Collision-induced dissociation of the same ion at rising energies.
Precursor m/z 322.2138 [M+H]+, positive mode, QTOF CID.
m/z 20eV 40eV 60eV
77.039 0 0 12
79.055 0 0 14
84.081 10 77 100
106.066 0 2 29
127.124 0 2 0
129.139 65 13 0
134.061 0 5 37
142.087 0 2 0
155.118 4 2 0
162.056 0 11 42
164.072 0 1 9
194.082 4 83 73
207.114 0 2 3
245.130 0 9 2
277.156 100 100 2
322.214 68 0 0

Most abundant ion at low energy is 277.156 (C15H21N2O3+); at high energy it is 84.081 (C5H10N+).
Fragments: 277.156 C15H21N2O3+, 194.082 C10H12NO3+, 162.056 C9H8NO2+, 134.061 C8H8NO+, 129.139 C7H17N2+, 106.066 C7H8N+, 84.081 C5H10N+, 79.055 C6H7+
Formula: C17H27N3O3
Smiles: CCc1[nH]c(C(=O)N2CCCC2CN(C)C)c(C)c1C(=O)OC
